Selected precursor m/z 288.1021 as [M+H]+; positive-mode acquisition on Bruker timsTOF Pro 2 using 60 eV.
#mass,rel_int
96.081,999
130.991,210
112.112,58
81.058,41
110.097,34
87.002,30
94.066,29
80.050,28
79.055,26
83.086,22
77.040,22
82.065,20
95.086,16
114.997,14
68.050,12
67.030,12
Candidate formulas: C8H18FN3O5S (-1.0 ppm), C11H17N3O4S (+2.9 ppm), C14H14ClN5 (+3.7 ppm), C12H10FN7O (+6.1 ppm), C8H21N3O4S2 (-8.8 ppm); 36 CHNOPSFCl formulas within 10 ppm. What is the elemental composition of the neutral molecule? C11H17N3O4S. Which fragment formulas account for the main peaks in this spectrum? 130.991 C3H3N2O2S+, 112.112 C7H14N+, 110.097 C7H12N+, 96.081 C6H10N+, 81.058 C5H7N+. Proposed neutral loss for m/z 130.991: C8H15NO2. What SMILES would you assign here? CC(C)C1(C(=O)O)CCN(S(=O)(=O)c2c[nH]cn2)C1.
